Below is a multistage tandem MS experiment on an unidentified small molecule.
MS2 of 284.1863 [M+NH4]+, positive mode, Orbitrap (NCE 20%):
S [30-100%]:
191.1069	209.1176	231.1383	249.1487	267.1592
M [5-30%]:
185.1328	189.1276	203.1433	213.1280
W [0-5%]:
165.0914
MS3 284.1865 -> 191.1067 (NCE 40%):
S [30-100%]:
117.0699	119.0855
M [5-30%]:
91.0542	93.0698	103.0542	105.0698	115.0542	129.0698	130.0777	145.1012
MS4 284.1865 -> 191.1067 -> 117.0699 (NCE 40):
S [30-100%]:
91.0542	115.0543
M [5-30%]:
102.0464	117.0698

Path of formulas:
C15H26NO4+ -(C3H11NO2)-> C12H15O2+ -(C3H6O2)-> C9H9+
{"formula": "C15H22O4", "class": "Alcohols and polyols", "np_class": "Terpenoids > Sesquiterpenoids", "smiles": "C=C(C(=O)O)C1CCC2(C)CCC(O)C2(C(C)=O)C1", "name": "Cyperanic acid"}
